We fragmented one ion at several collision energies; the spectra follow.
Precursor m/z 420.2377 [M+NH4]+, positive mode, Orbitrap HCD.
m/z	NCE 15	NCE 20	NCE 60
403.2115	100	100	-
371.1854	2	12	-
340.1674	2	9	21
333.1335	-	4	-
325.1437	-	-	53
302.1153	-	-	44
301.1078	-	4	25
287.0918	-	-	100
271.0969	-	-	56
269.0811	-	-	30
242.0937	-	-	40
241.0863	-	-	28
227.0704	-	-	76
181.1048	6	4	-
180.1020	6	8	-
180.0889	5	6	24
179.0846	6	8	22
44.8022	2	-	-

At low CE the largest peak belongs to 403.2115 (C23H31O6+); by high CE, 287.0918 (C16H15O5+) is largest.
Which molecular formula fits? C23H30O6
Which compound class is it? Tannins / Hydrolyzable tannins
Enter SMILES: COc1cc2c(c(O)c1OC)-c1c(cc(OC)c(OC)c1OC)CC(C)C(C)C2
Library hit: Schisanhenol
Known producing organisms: Schisandra chinensis, Schisandra sphenanthera and 4 more
